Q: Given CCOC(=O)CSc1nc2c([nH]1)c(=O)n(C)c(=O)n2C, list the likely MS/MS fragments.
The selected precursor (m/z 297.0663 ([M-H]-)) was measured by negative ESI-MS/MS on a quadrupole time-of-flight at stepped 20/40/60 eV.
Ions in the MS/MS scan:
95.9794 0.17 | 122.9905 0.02 | 137.0232 0.05 | 153.0006 0.25 | 164.9997 0.03 | 166.0078 0.04 | 179.0576 0.03 | 208.0060 0.13 | 210.0217 0.54 | 223.0299 0.27 | 251.0245 1.00 | 297.0668 0.17
Collision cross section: 166.3
